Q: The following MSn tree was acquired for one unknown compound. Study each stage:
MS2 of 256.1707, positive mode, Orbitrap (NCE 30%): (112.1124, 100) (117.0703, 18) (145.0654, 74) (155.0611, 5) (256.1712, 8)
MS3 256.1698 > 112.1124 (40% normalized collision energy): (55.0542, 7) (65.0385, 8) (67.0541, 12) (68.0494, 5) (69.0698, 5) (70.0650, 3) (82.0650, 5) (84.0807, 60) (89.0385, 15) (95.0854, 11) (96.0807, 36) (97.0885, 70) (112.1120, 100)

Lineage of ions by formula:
C17H22NO+ -(C10H8O)-> C7H14N+
- Ionized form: [M+H-H2O]+
- Top-ranked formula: C17H23NO2
- What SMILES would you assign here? CC(C)(O)C1CCCN1C(=O)C1CC1c1ccccc1
